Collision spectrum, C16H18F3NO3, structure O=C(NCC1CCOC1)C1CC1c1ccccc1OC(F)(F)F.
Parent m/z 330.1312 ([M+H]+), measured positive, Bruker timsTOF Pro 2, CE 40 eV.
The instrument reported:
+++ [above 30% of base peak]: m/z 115.055 [C9H7+]	143.050 [C10H7O+]
++ [5-30%]: m/z 135.061	145.045 [C7H7F2O+]	201.052 [C10H8F3O+]	211.037 [C11H6F3O+]	229.047 [C11H8F3O2+]
Ion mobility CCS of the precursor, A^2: 167.9
